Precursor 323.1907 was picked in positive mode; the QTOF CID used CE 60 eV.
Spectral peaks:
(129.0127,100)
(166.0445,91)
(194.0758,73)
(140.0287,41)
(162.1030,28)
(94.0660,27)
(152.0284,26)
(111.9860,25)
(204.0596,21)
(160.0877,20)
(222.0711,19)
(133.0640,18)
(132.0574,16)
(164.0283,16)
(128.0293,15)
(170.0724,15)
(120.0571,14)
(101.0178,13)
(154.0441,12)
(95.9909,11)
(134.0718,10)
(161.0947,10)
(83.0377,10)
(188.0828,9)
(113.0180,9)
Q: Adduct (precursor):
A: [M+H]+
Q: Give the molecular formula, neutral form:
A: C16H26N4OS
Q: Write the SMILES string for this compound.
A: CCCNC(=O)C1CCCN(c2ccc(SC(C)C)nn2)C1
